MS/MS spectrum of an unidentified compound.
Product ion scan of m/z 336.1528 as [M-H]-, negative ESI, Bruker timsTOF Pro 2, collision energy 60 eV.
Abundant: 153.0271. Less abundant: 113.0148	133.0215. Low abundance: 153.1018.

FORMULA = C17H21F2N3O2
RDBE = 8
GROUPS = amide; benzene ring; imidazole; aryl fluoride
SMILES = CC(C)C(C(=O)NC1CCOCC1)n1cnc2cc(F)c(F)cc21
NAME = 2-(5,6-difluoro-1H-1,3-benzodiazol-1-yl)-3-methyl-N-(oxan-4-yl)butanamide
